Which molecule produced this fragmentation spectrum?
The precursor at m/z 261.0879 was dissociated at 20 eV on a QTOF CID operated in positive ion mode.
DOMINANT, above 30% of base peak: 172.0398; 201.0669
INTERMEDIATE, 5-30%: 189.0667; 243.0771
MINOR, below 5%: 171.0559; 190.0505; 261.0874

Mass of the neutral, [M+H]+ basis: 261.0879 - 1.0073 = 260.0806 Da
Got 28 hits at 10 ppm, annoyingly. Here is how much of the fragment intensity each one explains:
C6H18ClN4O3P +0.5 ppm, 100%
C13H12N2O4 +3.5 ppm, 100%
C10H16ClF3O2 +5.9 ppm, 68%
C8H13ClN6O2 +6.8 ppm, 100%
C7H13N6O3P +7.5 ppm, 100%
Fragment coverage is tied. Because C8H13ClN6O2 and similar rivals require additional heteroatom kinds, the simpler C13H12N2O4 is chosen (+3.5 ppm; RDBE 9).
Given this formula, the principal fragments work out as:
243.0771 C13H11N2O3+, loss of water (H2O)
201.0669 C11H9N2O2+, loss of acetic acid (C2H4O2)
189.0667 C10H9N2O2+, loss of C3H4O2
172.0398 C10H6NO2+, loss of C3H7NO2
Final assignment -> 3-[(2-phenyl-1,3-oxazol-4-yl)formamido]propanoic acid, C13H12N2O4, O=C(O)CCNC(=O)c1coc(-c2ccccc2)n1
